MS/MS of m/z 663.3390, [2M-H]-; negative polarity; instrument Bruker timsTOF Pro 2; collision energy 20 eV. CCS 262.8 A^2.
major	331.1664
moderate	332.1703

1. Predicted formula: C18H24N2O4
2. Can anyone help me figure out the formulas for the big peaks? 331.1664 C18H23N2O4-
